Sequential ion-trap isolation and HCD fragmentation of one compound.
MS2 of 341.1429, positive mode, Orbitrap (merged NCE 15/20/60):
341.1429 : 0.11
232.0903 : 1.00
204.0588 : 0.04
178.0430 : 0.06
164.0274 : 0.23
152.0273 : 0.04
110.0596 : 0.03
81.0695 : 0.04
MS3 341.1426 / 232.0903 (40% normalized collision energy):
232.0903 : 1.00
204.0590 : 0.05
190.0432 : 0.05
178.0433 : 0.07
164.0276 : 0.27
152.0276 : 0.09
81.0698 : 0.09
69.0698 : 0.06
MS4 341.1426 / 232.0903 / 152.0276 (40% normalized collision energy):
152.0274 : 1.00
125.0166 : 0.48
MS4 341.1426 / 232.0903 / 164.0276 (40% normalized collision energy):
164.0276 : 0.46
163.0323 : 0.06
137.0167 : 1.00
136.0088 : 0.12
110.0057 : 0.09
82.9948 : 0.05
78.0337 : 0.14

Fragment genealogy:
C18H21N4OS+, minus C6H7NO gives C12H14N3S+, minus C6H8 gives C6H6N3S+
C18H21N4OS+, minus C6H7NO gives C12H14N3S+, minus C5H8 gives C7H6N3S+
1. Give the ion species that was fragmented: [M+H]+
2. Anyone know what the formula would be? C18H20N4OS
3. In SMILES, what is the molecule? Cc1cnccc1OCC1CCN(c2nc3cnccc3s2)CC1
4. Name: 3-methyl-4-[(1-{[1,3]thiazolo[4,5-c]pyridin-2-yl}piperidin-4-yl)methoxy]pyridine
